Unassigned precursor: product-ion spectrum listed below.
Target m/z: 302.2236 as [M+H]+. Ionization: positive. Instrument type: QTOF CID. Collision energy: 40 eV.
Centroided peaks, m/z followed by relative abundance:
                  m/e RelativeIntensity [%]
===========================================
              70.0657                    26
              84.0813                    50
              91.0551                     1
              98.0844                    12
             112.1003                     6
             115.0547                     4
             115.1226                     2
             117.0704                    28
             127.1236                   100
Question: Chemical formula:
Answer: C18H27N3O
Question: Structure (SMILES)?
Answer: CCN1CCN(CCC(=O)NC2CCc3ccccc32)CC1
